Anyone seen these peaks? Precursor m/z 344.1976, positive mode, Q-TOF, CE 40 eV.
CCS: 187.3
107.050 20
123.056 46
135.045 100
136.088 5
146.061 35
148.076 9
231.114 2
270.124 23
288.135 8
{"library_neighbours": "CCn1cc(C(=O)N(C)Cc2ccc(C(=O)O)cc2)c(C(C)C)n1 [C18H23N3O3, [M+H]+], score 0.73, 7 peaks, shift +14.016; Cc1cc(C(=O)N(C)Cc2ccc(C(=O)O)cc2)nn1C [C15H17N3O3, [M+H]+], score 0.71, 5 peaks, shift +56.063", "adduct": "[M+H]+", "neutral_mass": "343.1896", "formula": "C19H25N3O3", "groups": "carboxylic acid; amide; benzene ring; pyrazole", "smiles": "CCc1c(C(=O)N(C)Cc2ccc(C(=O)O)cc2)cnn1C(C)(C)C"}
